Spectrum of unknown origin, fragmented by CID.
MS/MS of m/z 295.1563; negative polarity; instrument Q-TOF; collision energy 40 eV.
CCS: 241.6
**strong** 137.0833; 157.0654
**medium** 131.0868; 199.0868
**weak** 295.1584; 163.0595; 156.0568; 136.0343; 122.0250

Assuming [M-H]-, what neutral mass results? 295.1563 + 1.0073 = 296.1636 Da.
Within 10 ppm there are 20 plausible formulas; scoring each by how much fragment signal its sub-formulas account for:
C17H20N4O -0.5 ppm, 98%
C12H20F4N4 +3.9 ppm, 91%
C14H21FN4O2 -4.3 ppm, 95%
C10H17FN10 +4.8 ppm, 98%
C15H25N2O2P -6.0 ppm, 95%
Fragments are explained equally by C17H20N4O and C10H17FN10; identified formula C17H20N4O (-0.5 ppm, RDBE 10).
Fragment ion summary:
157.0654 C11H9O-, loss of C6H10N4
137.0833 C6H9N4-, loss of C11H10O
131.0868 C10H11-, loss of C7H8N4O
Structure: c12ccc(CC(=O)Nc3nnc4n3CCCC4)cc1CCC2 (C17H20N4O).
